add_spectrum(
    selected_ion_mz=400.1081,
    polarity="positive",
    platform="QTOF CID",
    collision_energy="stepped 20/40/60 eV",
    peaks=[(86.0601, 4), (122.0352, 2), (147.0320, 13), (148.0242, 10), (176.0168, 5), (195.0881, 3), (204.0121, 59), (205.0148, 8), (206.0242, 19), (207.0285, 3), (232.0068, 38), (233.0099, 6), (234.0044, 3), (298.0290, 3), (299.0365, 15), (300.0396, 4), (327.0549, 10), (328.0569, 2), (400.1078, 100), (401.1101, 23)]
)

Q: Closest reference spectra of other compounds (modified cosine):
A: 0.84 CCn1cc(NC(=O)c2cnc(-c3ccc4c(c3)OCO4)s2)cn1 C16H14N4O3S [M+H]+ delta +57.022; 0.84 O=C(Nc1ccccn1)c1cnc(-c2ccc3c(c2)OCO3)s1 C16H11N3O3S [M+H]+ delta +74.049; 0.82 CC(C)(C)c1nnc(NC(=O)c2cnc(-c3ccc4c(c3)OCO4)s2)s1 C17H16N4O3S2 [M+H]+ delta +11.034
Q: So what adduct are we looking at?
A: [M+H]+
Q: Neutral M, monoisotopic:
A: 399.1001
Q: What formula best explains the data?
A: C18H17N5O4S
Q: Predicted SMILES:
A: CN(C)C(=O)Cn1cc(NC(=O)c2cnc(-c3ccc4c(c3)OCO4)s2)cn1
